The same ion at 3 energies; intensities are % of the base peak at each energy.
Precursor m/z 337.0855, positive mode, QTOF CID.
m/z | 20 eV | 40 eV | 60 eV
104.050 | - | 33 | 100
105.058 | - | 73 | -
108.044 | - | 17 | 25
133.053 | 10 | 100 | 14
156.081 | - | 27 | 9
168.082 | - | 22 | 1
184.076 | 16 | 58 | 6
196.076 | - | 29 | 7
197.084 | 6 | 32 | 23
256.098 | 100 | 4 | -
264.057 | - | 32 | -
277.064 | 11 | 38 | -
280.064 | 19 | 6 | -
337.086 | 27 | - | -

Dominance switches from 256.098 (C15H14NO3+) to 104.050 (C7H6N+) across the collision energy range.
Determine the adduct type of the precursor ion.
[M+H]+
Determine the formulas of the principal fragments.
280.064 C13H14NO4S+, 277.064 C13H13N2O3S+, 264.057 C12H12N2O3S+, 256.098 C15H14NO3+, 196.076 C13H10NO+, 184.076 C12H10NO+, 168.082 C12H10N+, 156.081 C11H10N+
Elemental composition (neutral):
C15H16N2O5S
Report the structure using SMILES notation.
COCC(=O)Nc1ccc(Oc2ccc(S(N)(=O)=O)cc2)cc1
